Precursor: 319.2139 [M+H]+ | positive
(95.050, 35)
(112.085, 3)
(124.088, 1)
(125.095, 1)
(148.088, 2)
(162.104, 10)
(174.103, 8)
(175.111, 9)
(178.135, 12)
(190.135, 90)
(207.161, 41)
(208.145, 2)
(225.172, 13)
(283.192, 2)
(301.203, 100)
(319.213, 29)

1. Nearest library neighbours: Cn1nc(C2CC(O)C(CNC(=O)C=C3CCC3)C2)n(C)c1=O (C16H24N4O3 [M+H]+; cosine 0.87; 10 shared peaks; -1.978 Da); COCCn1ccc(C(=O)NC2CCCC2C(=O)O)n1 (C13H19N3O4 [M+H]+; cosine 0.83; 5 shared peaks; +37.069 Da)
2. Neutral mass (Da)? 318.2056
3. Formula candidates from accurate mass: C17H26N4O2 (+3.3 ppm), C12H24F2N8 (-8.1 ppm), C10H23FN10O (+8.1 ppm), C22H26N2 (-9.4 ppm); 14 CHNOPSFCl formulas within 10 ppm
4. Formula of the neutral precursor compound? C17H26N4O2
5. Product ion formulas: 301.203 C17H25N4O+; 225.172 C11H21N4O+; 207.161 C11H19N4+; 190.135 C11H16N3+; 178.135 C10H16N3+; 175.111 C12H15O+; 162.104 C9H12N3+; 95.050 C6H7O+
6. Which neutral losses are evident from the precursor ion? H2O (water) to 301.203
7. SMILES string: c1(C(C)C)nnc(C2CC(O)C(CNC(=O)C=C3CCC3)C2)[nH]1
8. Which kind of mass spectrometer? Bruker timsTOF Pro 2
9. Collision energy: 20/40/60 eV combined
